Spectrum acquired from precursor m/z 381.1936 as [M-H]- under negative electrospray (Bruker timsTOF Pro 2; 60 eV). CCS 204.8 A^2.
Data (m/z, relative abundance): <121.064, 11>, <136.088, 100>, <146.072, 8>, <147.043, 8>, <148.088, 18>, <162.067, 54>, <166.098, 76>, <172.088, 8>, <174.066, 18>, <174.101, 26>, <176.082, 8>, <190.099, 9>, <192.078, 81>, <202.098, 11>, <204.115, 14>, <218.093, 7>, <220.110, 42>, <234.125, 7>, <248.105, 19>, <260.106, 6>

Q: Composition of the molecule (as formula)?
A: C21H26N4O3
Q: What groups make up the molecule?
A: amide; lactam; benzene ring; pyrazole
Q: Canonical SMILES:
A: CCc1ccccc1N1CC(C(=O)Nc2cc(C3CCOCC3)[nH]n2)CC1=O
Q: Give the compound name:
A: 1-(2-ethylphenyl)-N-[5-(oxan-4-yl)-1H-pyrazol-3-yl]-5-oxopyrrolidine-3-carboxamide
